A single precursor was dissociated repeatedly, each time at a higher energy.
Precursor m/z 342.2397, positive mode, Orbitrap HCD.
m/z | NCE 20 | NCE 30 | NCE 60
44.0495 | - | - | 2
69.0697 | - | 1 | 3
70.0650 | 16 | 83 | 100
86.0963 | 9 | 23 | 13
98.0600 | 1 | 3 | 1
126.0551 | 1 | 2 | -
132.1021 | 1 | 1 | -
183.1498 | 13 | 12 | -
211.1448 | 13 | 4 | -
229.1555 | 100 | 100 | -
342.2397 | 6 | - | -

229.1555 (C11H21N2O3+) dominates at low energy and 70.0650 (C4H8N+) at high energy.
Precursor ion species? [M+H]+. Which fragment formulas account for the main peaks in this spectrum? 229.1555 C11H21N2O3+, 211.1448 C11H19N2O2+, 183.1498 C10H19N2O+, 86.0963 C5H12N+, 70.0650 C4H8N+. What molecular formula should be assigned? C17H31N3O4. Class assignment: Organic acids and derivatives > Carboxylic acids and derivatives > Amino acids, peptides, and analogues. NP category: Amino acids and Peptides; Small peptides; Dipeptides. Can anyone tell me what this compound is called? diprotin A. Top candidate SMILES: CCC(C)C(N)C(=O)N1CCCC1C(=O)NC(C(=O)O)C(C)CC.
